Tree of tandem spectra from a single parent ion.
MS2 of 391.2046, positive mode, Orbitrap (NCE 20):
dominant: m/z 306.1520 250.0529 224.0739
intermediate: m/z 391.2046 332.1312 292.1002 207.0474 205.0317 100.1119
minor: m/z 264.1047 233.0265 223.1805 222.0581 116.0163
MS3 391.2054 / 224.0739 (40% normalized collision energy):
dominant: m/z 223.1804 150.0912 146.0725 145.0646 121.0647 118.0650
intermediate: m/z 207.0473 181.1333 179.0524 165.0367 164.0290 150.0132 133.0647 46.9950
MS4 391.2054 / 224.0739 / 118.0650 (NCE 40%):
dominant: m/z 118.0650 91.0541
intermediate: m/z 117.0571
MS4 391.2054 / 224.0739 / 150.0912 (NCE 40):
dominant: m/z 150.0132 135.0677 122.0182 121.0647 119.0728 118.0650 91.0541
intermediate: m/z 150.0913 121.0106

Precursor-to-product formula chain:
C21H31N2O3S+, minus C10H17NO gives C11H14NO2S+, minus C3H6O2S gives C8H8N+
C21H31N2O3S+, minus C10H17NO gives C11H14NO2S+, minus C2H2OS gives C9H12NO+
Q: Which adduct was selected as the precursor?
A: [M+H]+
Q: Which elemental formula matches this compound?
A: C21H30N2O3S
Q: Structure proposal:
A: COc1ccccc1C1C(C(=O)NC(C)C)SCC(=O)N1C1CCCCC1
